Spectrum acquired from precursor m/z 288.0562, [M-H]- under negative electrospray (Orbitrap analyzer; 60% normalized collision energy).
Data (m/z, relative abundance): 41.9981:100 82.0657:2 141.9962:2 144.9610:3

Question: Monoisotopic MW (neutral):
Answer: 289.0636
Question: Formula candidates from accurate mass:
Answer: C13H17Cl2NO2 (-0.5 ppm), C8H14ClF2N3O4 (-2.1 ppm), C7H12ClN9S (+3.4 ppm); 22 CHNOPSFCl formulas within 5 ppm
Question: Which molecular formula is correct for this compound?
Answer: C13H17Cl2NO2
Question: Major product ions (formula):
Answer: 41.9981 CNO-
Question: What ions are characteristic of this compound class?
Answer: 41.9981 = cyanate
Question: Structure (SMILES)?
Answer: CC(C)CC(CO)NC(=O)c1cc(Cl)cc(Cl)c1
